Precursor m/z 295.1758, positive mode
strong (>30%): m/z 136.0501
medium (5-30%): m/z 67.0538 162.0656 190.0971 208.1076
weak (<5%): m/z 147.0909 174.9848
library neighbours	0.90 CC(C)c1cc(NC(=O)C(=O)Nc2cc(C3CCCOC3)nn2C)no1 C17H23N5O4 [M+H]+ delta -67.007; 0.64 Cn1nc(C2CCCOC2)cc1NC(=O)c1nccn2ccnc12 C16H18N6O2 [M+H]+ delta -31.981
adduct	[M+H]+
neutral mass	294.1692
formula	C14H22N4O3
smiles	Cn1nc(C2CCCOC2)cc1NC(=O)N1CCCCO1
instrument	Orbitrap ID-X
collision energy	NCE 60
